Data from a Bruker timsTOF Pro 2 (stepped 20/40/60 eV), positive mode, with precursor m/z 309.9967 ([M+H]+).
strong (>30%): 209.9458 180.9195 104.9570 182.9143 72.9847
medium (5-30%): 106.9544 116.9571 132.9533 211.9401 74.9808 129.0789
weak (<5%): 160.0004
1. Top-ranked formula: C10H12ClNO4S2
2. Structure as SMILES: O=C(O)CN(CC1CC1)S(=O)(=O)c1ccc(Cl)s1
